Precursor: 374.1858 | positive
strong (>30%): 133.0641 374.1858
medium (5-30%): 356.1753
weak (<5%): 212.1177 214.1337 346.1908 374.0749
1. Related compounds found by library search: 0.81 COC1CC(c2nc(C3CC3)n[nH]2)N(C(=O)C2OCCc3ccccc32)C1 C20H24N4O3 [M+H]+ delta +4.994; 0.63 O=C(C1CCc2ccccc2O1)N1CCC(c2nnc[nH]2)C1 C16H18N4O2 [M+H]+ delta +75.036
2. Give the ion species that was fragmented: [M+H]+
3. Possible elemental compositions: C23H23N3O2 (-1.3 ppm), C13H29FN3O6P (+1.9 ppm), C12H28FN5O5S (-2.7 ppm); 33 CHNOPSFCl formulas within 5 ppm
4. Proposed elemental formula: C23H23N3O2
5. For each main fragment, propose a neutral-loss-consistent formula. 356.1753 C23H22N3O+; 346.1908 C22H24N3O+; 133.0641 C9H9O+
6. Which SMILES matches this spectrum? O=C(C1OCCc2ccccc21)N1CCC(c2ccc3cccnc3n2)CC1
7. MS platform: Orbitrap ID-X
8. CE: 20% (normalized)
